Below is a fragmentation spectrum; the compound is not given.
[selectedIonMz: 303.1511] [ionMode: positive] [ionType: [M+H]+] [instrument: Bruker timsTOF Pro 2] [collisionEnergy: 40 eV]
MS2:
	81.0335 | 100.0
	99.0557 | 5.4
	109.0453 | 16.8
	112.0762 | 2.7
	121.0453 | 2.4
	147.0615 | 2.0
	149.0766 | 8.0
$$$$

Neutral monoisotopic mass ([M+H]+): 303.1511 - 1.0073 = 302.1438 Da
Formula: C17H19FN2O2, +2.5 ppm, RDBE 9 (one of 30 candidates at 10 ppm).
Peak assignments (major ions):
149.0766 C10H10F+, loss of C7H10N2O2
109.0453 C7H6F+, loss of C10H14N2O2; fluorobenzyl
99.0557 C4H7N2O+, loss of C13H13FO
81.0335 C5H5O+, loss of C12H15FN2O
Substructure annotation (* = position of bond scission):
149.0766 *CC1(c2ccccc2F)CC1
99.0557 *CNC(=O)N(C)C*
81.0335 *Cc1ccco1
The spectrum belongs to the C17H19FN2O2 compound CN(Cc1ccco1)C(=O)NCC1(c2ccccc2F)CC1.
